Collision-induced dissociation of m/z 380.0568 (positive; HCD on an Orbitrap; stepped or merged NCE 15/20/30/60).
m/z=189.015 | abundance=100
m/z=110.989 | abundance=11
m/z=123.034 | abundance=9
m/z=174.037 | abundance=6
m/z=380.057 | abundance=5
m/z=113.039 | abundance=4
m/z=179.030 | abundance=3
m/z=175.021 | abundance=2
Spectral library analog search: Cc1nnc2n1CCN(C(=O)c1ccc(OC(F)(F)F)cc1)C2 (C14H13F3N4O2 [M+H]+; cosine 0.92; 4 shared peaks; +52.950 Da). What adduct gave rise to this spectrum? [M+H-H2O]+. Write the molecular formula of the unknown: C18H14F3NO4S. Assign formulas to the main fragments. 189.015 C8H4F3O2+; 174.037 C10H8NS+. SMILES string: O=C(NCC(O)c1ccc(-c2cccs2)o1)c1ccc(OC(F)(F)F)cc1.
